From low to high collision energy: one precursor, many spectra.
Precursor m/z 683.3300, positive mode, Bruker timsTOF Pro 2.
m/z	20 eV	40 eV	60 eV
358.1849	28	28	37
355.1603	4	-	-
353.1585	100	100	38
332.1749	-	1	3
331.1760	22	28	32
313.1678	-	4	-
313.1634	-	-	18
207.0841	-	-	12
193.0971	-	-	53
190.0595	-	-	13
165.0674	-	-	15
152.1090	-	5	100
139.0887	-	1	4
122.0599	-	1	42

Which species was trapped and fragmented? [2M+Na]+. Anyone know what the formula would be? C17H22N4O3. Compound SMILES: COc1cccnc1CNC(=O)c1c2c(nn1C)C(C)OC(C)C2.
